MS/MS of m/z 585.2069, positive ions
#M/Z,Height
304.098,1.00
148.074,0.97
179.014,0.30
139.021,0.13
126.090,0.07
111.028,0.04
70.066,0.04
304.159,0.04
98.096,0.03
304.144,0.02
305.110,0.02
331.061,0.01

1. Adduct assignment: [2M+Na]+
2. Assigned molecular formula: C14H19NO3S
3. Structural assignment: OC(=O)C(C)CN(C(=O)c1sccc1CC)C1CC1
4. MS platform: Bruker timsTOF Pro 2
5. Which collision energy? 60 eV
6. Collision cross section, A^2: 277.7
